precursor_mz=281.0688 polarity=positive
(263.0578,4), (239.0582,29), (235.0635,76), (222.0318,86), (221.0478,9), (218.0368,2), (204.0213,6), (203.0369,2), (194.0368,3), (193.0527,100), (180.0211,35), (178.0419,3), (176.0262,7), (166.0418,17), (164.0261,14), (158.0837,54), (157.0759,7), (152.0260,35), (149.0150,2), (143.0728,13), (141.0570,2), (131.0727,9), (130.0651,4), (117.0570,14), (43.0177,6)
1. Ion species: [M+H]+
2. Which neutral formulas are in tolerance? C13H13ClN2O3 (+0.2 ppm), C6H12F4N4O2S (-0.7 ppm), C8H10F2N4O5 (-1.4 ppm), C9H14FN2O5P (-3.3 ppm), C9H14F2N4S2 (-4.5 ppm); 23 CHNOPSFCl formulas within 5 ppm
3. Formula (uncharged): C13H13ClN2O3
4. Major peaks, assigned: 239.0582 C11H12ClN2O2+, 235.0635 C12H12ClN2O+, 222.0318 C11H9ClNO2+, 193.0527 C10H10ClN2+, 166.0418 C9H9ClN+, 158.0837 C10H10N2+, 152.0260 C8H7ClN+, 117.0570 C8H7N+
5. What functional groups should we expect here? carboxylic acid, amide, benzene ring, indole, aryl chloride
6. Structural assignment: CC(=O)NC(Cc1c[nH]c2c(Cl)cccc12)C(=O)O
7. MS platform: Orbitrap ID-X
8. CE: NCE 20/30/60 merged
